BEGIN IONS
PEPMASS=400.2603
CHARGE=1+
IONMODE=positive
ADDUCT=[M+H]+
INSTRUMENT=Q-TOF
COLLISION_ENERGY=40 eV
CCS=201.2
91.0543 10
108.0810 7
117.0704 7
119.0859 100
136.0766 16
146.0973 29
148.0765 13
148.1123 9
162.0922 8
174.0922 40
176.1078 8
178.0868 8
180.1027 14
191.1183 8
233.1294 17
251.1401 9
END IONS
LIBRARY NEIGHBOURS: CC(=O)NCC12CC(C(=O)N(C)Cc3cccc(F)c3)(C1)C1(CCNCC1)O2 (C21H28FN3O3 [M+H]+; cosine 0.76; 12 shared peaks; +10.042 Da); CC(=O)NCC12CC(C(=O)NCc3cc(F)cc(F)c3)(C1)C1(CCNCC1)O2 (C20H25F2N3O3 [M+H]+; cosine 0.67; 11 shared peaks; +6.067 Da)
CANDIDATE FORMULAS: C17H39Cl2N5O (-0.4 ppm), C23H33N3O3 (+2.1 ppm), C20H37ClF3NO (+3.6 ppm), C18H39F2N3S2 (-5.8 ppm), C15H34FN5O6 (+9.3 ppm); 46 CHNOPSFCl formulas within 10 ppm
FORMULA: C23H33N3O3
FRAGMENTS: 233.1294 C13H17N2O2+; 180.1027 C10H14NO2+; 174.0922 C11H12NO+; 148.0765 C9H10NO+; 146.0973 C10H12N+; 136.0766 C8H10NO+; 119.0859 C9H11+; 91.0543 C7H7+
SMILES: CCc1ccc(CN(C)C(=O)C23CC(CNC(C)=O)(C2)OC32CCNCC2)cc1
